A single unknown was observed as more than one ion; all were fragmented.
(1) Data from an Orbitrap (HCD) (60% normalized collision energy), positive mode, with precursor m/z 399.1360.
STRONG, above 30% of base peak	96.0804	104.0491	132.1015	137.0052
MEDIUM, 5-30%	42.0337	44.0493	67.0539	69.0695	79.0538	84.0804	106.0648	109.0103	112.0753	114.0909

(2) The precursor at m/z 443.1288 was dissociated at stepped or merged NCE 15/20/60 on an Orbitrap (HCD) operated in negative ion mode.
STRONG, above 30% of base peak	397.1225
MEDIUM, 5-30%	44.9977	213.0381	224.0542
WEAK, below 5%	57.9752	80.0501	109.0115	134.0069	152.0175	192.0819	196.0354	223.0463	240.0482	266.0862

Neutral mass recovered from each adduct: 398.1287 from 399.1360 as [M+H]+, 398.1306 from 443.1288 as [M+HCOO]-.
formula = C21H22N2O4S
fragments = from the [M+HCOO]- precursor, 397.1225 C21H21N2O4S-; 240.0482 C14H10NOS-; 224.0542 C14H10NS-; 223.0463 C14H9NS-; 80.0501 C5H6N-
smiles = O=C(C(c1ccccc1)n1sc2ccccc2c1=O)N1CC(CO)C(CO)C1
